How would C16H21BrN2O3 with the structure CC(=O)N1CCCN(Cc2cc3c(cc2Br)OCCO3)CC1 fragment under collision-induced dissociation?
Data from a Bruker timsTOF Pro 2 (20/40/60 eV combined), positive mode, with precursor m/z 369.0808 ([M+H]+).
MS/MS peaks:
75.023 2
76.031 3
91.055 7
92.063 7
120.058 4
154.950 6
182.945 3
198.977 5
200.955 14
208.960 2
226.971 100
369.081 12
